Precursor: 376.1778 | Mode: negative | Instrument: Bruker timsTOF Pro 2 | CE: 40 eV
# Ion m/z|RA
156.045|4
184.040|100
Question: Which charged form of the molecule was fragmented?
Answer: [M-H]-
Question: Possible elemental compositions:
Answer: C21H23N5O2 (-0.3 ppm), C11H29F2N7OS2 (+2.0 ppm), C18H32FNO2S2 (-2.0 ppm), C15H28ClN5O4 (+5.6 ppm), C17H29ClFN3O3 (-8.1 ppm); 59 CHNOPSFCl formulas within 10 ppm
Question: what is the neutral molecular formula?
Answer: C21H23N5O2
Question: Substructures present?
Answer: amide, benzene ring, pyridine, piperidine
Question: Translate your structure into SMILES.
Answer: CN(C(=O)Cc1cc2ccccc2[nH]c1=O)C1CCCN(c2cccnn2)C1
